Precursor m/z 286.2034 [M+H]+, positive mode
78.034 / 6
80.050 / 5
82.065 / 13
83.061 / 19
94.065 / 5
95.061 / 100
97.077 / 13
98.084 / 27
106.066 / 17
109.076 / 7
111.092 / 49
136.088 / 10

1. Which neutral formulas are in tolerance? C13H24FN5O (-1.3 ppm), C16H23N5 (+2.7 ppm), C10H25F2N5O2 (-5.3 ppm), C15H27NO4 (+7.4 ppm), C13H27N5S (-9.1 ppm); 6 CHNOPSFCl formulas within 10 ppm
2. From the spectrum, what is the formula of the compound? C16H23N5
3. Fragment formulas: 111.092 C6H11N2+, 98.084 C5H10N2+, 95.061 C5H7N2+
4. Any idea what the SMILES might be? Cn1ccnc1CN1CCN(CCc2ccccn2)CC1
5. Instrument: Bruker timsTOF Pro 2
6. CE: 60 eV
7. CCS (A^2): 167.7
